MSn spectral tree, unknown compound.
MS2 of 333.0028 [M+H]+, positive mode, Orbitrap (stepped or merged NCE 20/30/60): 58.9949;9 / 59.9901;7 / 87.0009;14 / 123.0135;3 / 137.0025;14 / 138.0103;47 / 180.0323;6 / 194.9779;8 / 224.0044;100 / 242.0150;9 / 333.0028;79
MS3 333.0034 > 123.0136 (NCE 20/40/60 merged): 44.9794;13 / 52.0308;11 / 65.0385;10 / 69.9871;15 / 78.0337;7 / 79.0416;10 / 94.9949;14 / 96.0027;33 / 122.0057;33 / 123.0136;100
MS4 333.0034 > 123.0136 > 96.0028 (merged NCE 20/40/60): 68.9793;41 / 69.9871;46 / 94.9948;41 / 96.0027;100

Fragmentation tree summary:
C14H10ClN4S2+ -(C8H5ClN3S)-> C6H5NS+ -(CHN)-> C5H4S+
{"formula": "C14H9ClN4S2", "smiles": "Clc1ccccc1-c1nnc2n1N=C(c1cccs1)CS2"}
